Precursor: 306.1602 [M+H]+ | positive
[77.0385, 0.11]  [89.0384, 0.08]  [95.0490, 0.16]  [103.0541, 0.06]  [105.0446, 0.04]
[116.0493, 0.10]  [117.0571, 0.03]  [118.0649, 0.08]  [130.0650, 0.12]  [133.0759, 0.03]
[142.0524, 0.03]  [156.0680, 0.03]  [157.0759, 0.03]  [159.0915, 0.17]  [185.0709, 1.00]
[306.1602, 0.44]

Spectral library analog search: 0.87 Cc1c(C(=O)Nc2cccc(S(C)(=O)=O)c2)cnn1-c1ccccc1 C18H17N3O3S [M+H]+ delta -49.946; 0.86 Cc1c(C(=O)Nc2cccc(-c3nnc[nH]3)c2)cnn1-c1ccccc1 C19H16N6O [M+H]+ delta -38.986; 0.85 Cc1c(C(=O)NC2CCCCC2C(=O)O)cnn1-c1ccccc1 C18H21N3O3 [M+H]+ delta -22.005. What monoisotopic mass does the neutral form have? 305.1528. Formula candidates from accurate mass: C19H19N3O (+0.4 ppm), C9H17F2N9O (+1.7 ppm), C14H19F4N3 (+4.6 ppm); 10 CHNOPSFCl formulas within 5 ppm. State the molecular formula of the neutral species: C19H19N3O. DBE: 12. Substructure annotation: amide, benzene ring, pyrazole. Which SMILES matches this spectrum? CCc1ccccc1NC(=O)c1cnn(-c2ccccc2)c1C. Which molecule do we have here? N-(2-ethylphenyl)-5-methyl-1-phenyl-1H-pyrazole-4-carboxamide. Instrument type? Orbitrap ID-X, MSn scans merged into one pseudo-MS2. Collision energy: stepped or merged NCE 20/30/40/60.
